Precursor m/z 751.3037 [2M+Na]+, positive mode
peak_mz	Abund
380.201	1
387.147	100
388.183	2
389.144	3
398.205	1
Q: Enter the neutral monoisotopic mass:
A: 364.1569
Q: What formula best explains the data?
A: C17H24N4O3S
Q: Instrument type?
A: Bruker timsTOF Pro 2
Q: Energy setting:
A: 20 eV
Q: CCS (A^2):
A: 277.7
